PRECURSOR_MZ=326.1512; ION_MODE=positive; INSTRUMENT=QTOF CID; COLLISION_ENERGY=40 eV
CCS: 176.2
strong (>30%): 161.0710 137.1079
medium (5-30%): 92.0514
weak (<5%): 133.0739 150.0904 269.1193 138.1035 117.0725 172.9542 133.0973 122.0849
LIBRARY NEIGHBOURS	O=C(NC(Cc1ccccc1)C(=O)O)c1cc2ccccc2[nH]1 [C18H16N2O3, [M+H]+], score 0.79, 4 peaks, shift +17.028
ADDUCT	[M+H]+
FORMULA	C18H19N3O3
SMILES	Cn1c(=O)n(CC(=O)Nc2ccc(CCO)cc2)c2ccccc21
NAME	N-[4-(2-hydroxyethyl)phenyl]-2-(3-methyl-2-oxo-2,3-dihydro-1H-1,3-benzodiazol-1-yl)acetamide
